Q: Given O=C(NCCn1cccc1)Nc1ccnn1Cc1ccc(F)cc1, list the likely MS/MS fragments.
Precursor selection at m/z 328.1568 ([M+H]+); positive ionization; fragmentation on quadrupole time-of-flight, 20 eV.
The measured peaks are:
```text
- 84.0558 / 0.23 (C3H6N3+)
- 109.0452 / 0.78 (C7H6F+)
- 110.0353 / 0.31 (C4H4N3O+)
- 111.0918 / 0.09 (C6H11N2+)
- 139.0758 / 0.04
- 153.0779 / 0.40 (C6H9N4O+)
- 176.0867 / 0.03
- 192.0936 / 0.27 (C10H11FN3+)
- 202.1030 / 0.04
- 218.0732 / 0.67 (C11H9FN3O+)
- 219.1297 / 1.00
- 245.1094 / 0.11
- 261.1156 / 0.08 (C13H14FN4O+)
- 328.1570 / 0.10 (C17H19FN5O+)
```
